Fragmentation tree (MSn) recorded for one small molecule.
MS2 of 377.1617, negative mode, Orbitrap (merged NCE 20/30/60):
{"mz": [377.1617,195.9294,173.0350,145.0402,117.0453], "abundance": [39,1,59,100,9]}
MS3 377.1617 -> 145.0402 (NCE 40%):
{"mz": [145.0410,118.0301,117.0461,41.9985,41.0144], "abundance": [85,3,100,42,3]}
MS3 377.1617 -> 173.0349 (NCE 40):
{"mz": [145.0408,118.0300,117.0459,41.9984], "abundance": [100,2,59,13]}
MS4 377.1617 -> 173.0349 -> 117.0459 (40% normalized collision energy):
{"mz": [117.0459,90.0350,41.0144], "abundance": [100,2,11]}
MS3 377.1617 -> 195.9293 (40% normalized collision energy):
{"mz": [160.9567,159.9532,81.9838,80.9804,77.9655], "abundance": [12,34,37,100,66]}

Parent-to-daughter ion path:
C21H21N4O3- -(C13H16N2O2)-> C8H5N2O-
C21H21N4O3- -(C12H16N2O)-> C9H5N2O2- -(C2O2)-> C7H5N2-
adduct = [M-H]-
formula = C21H22N4O3
smiles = O=C(Cn1c(=O)[nH]c2ccccc21)N1CCCN(C(=O)c2ccccc2)CC1
